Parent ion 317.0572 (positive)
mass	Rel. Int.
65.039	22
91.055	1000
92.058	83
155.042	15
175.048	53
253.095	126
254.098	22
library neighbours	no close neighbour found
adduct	[M+H]+
formula	C13H11F3N2O2S
groups	sulfonamide, benzene ring, pyridine, trifluoromethyl
smiles	FC(F)(F)c1cccc(NS(=O)(=O)Cc2ccccc2)n1
instrument	Bruker timsTOF Pro 2
collision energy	stepped 20/40/60 eV
ccs	154.7
